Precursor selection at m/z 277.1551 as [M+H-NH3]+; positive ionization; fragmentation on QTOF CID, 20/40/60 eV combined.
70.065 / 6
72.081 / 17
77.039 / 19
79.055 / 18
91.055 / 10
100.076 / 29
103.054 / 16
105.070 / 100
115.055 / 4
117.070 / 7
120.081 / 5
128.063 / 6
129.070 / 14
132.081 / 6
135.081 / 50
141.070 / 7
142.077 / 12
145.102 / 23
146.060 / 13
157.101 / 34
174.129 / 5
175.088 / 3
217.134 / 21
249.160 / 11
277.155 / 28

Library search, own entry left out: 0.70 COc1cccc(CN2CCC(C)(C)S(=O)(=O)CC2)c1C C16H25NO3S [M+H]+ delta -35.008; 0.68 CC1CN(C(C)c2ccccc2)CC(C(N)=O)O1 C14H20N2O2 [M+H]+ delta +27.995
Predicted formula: C15H23N3O3
PRECURSOR_FORMULA: C15H21N2O3+
Deduced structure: COCc1cccc(CNC(=O)NCC(C)(C)C(N)=O)c1
Can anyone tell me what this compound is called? 3-[({[3-(methoxymethyl)phenyl]methyl}carbamoyl)amino]-2,2-dimethylpropanamide
